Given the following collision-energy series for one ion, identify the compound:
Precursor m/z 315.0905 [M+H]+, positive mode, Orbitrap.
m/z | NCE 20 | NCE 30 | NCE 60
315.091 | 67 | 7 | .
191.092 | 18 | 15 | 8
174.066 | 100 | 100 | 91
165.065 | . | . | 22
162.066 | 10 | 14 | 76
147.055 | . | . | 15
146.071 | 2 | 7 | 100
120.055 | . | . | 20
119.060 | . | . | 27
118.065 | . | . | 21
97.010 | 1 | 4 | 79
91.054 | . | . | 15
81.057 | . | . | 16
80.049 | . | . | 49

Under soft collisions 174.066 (C9H8N3O+) leads; under hard collisions 146.071 (C8H8N3+) leads.
1. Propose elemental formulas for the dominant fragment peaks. 191.092 C9H11N4O+, 174.066 C9H8N3O+, 162.066 C8H8N3O+, 147.055 C8H7N2O+, 146.071 C8H8N3+, 120.055 C6H6N3+, 97.010 C5H5S+, 81.057 C5H7N+
2. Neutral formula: C15H14N4O2S
3. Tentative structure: O=C(Cc1cccs1)N1CCc2nc3cc[nH]n3c(=O)c2C1
